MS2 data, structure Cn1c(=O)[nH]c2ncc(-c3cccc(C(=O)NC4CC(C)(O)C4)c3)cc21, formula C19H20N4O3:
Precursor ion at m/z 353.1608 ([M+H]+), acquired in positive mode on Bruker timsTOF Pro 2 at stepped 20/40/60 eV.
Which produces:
m/z|相対強度|帰属
252.0771|100|C14H10N3O2+
353.1612|91|C19H21N4O3+
224.0821|85|C13H10N3O+
295.1189|52|C16H15N4O2+
335.1503|15|C19H19N4O2+
209.0587|11|
140.0499|11|C10H6N+
167.0606|7|
181.0721|7|
269.1037|7|C14H13N4O2+
196.0872|6|C12H10N3+
169.0762|6|
223.0742|6|
155.0618|4|
154.0655|4|
182.0783|3|
197.0701|2|
Ion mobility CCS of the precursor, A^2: 202.4
